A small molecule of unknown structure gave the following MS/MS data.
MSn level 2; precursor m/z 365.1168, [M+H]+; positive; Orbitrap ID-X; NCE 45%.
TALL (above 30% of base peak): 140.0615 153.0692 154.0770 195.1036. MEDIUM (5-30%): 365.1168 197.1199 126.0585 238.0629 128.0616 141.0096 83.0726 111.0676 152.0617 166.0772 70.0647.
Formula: C17H18ClFN4O2. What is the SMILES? Cc1ncnc(N2CCN(C(=O)COc3cccc(Cl)c3)CC2)c1F.
